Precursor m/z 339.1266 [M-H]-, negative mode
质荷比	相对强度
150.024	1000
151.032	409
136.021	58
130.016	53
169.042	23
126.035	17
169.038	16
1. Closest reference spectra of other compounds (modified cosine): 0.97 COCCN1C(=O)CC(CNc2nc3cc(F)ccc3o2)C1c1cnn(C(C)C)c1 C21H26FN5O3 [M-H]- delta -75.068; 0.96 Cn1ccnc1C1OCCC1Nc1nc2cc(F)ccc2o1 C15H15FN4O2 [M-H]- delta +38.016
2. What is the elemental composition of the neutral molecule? C18H17FN4O2
3. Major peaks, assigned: 151.032 C7H4FN2O-; 150.024 C7H3FN2O-; 136.021 C7H3FNO-; 130.016 C7H2N2O-
4. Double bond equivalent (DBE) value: 12
5. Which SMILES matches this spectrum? CN1C(=O)CC(CNc2nc3cc(F)ccc3o2)C1c1cccnc1
6. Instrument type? Bruker timsTOF Pro 2
7. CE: 60 eV
8. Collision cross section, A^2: 180.2
